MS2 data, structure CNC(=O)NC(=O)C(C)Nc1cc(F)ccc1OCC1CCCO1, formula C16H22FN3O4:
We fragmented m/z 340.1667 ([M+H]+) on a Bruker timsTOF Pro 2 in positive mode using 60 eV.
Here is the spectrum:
154.0670, 999 [C8H9FNO+] / 111.0249, 373 [C6H4FO+] / 152.0521, 228 [C8H7FNO+] / 127.0442, 164 [C6H6FNO+] / 138.0363, 161 [C7H5FNO+] / 83.0303, 137 [C5H4F+] / 98.0408, 127 [C5H5FN+] / 126.0718, 119 [C7H9FN+]
